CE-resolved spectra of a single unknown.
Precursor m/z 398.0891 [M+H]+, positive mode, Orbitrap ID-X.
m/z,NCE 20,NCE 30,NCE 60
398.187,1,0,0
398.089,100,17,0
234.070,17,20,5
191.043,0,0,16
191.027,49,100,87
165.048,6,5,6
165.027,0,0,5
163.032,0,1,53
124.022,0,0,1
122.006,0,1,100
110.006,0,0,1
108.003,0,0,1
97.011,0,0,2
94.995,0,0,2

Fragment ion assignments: 234.070 C11H12N3OS+; 191.043 C7H6F3N2O+; 191.027 C9H7N2OS+; 163.032 C8H7N2S+. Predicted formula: C16H14F3N5O2S. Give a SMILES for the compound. Cn1nc(-c2cccs2)cc1C(=O)NCCn1nc(C(F)(F)F)ccc1=O.
